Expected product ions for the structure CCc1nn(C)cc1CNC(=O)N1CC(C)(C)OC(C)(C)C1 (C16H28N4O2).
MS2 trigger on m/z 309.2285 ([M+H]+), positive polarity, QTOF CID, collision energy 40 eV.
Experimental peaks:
| Product m/z | Relative | annotation |
| :--- | :--- | :--- |
| 166.098 | 1000 | C8H12N3O+ |
| 123.092 | 737 | C7H11N2+ |
| 111.092 | 216 | C6H11N2+ |
| 109.076 | 51 | C6H9N2+ |
| 95.061 | 45 | C5H7N2+ |
| 73.065 | 30 | C4H9O+ |
| 83.061 | 30 | C4H7N2+ |
| 126.128 | 23 | C8H16N+ |
Collision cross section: 184.3
